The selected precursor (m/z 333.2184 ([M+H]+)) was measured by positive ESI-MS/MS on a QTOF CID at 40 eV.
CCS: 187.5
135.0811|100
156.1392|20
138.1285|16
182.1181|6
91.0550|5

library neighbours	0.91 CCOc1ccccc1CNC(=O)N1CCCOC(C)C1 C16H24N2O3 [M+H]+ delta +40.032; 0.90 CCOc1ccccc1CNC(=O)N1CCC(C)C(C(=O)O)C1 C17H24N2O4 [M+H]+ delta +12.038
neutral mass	332.2100
formula	C19H28N2O3
fragments	182.1181 C10H16NO2+, 156.1392 C9H18NO+, 138.1285 C9H16N+, 135.0811 C9H11O+, 91.0550 C7H7+
diagnostic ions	91.0550 = benzyl/tropylium
smiles	COc1ccc(CNC(=O)N2CCC(C3CCCO3)CC2)cc1C
name	N-[(4-methoxy-3-methylphenyl)methyl]-4-(oxolan-2-yl)piperidine-1-carboxamide
